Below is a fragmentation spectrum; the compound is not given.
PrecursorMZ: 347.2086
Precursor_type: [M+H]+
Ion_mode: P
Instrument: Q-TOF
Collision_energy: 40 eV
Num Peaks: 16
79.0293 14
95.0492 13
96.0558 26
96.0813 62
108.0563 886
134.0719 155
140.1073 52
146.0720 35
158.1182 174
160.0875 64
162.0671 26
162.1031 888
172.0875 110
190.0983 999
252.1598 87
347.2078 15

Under [M+H]+, neutral M equals 347.2086 - 1.0073 = 346.2013 Da.
Even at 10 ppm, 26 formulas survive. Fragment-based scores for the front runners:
C16H31N2O4P -2.4 ppm, 100%
C18H26N4O3 +2.4 ppm, 100%
C17H31ClN2O3 -2.9 ppm, 97%
C16H23FN8 -4.8 ppm, 94%
C11H23FN10O2 +6.9 ppm, 98%
Result: C18H26N4O3 (+2.4 ppm, RDBE 8). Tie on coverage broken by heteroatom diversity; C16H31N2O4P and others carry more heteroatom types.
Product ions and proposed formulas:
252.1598 C14H22NO3+, loss of C4H5N3
190.0983 C10H12N3O+, loss of C8H15NO2
172.0875 C10H10N3+, loss of C8H17NO3
162.1031 C9H12N3+, loss of C9H15NO3
158.1182 C8H16NO2+, loss of C10H11N3O
134.0719 C7H8N3+, loss of C11H19NO3
108.0563 C5H6N3+, loss of C13H21NO3
For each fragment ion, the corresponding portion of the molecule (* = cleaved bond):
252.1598 *CCC(CC*)C(=O)N1CCCC(CCC(=O)O)C1
190.0983 *C(=O)C1CCN(c2cnccn2)CC1
162.1031 *C1CCN(c2cnccn2)CC1
158.1182 *N1CCCC(CCC(=O)O)C1
Identified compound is 3-{1-[1-(pyrazin-2-yl)piperidine-4-carbonyl]piperidin-3-yl}propanoic acid; C18H26N4O3; O=C(O)CCC1CCCN(C(=O)C2CCN(c3cnccn3)CC2)C1
